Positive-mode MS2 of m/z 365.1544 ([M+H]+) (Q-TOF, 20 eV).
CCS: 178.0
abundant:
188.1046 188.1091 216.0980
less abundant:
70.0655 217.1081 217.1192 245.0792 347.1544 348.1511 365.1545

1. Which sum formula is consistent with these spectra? C18H24N2O4S
2. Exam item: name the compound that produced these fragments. N-(1,1-dioxo-1lambda6-thiolan-3-yl)-N-methyl-1-(2-phenylacetyl)pyrrolidine-2-carboxamide
3. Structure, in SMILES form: CN(C(=O)C1CCCN1C(=O)Cc1ccccc1)C1CCS(=O)(=O)C1
